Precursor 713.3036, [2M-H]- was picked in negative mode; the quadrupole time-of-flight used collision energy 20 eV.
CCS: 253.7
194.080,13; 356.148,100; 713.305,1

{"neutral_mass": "357.1552", "formula": "C18H22F3NO3", "fragments": "356.148 C18H21F3NO3-, 194.080 C8H11F3NO-", "name": "2-methyl-2-phenyl-3-{[3-(trifluoromethyl)cyclohexyl]formamido}propanoic acid", "smiles": "CC(CNC(=O)C1CCCC(C(F)(F)F)C1)(C(=O)O)c1ccccc1"}
